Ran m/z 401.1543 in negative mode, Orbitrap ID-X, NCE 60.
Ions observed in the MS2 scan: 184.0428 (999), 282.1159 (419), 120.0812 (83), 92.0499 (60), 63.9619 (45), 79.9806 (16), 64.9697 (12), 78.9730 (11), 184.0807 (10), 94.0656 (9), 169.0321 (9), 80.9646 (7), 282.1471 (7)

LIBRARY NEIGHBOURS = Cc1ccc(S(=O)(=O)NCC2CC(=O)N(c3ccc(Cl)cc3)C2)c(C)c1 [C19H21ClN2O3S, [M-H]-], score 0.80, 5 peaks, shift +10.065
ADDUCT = [M-H]-
NEUTRAL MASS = 402.1613
FORMULA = C21H26N2O4S
PRECURSOR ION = C21H25N2O4S-
SMILES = Cc1ccc(C)c(S(=O)(=O)NC2CCCC(OC(=O)Nc3ccccc3)C2)c1
